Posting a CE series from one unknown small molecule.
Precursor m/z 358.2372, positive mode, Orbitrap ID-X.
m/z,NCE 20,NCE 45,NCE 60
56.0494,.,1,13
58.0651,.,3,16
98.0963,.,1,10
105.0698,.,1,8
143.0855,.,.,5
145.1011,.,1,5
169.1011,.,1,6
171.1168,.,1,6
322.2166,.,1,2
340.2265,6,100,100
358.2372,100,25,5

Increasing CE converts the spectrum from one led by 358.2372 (C22H32NO3+) to one led by 340.2265 (C22H30NO2+).
Adduct	[M+H]+
Formula	C22H31NO3
Class	Lipids and lipid-like molecules > Prenol lipids
Smiles	C=C1C2CC3(C1O)C1CC4C5(C)CCC(O)C4(C1N(CC)C5)C3CC2=O
Name	Songorine
Main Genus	Aconitum
